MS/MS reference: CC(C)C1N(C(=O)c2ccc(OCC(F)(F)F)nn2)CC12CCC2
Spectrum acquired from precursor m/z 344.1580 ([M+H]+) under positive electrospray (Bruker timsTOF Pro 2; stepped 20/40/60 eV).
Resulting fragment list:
81.071 | 443 <C6H9+>
95.025 | 142
123.118 | 696 <C9H15+>
177.027 | 698 <C6H4F3N2O+>
205.023 | 838 <C7H4F3N2O2+>
222.049 | 348 <C7H7F3N3O2+>
234.050 | 1000 <C8H7F3N3O2+>
344.159 | 313 <C16H21F3N3O2+>
